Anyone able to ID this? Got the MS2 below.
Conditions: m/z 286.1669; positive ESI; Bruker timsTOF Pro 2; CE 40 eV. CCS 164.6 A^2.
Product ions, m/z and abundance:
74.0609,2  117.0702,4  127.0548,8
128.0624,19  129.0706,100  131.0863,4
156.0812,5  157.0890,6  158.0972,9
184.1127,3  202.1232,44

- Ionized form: [M+H]+
- Predicted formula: C15H19N5O
- Deduced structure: Cn1nnnc1CN1CCOC2(CCc3ccccc32)C1
